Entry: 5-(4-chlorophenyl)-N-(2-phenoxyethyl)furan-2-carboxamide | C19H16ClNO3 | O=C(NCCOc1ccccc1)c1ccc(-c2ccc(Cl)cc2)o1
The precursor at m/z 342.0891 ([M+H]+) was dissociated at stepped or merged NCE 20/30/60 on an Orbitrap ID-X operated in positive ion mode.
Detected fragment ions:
149.015 : 100 | 205.005 : 74 | 248.048 : 96 | 342.089 : 18
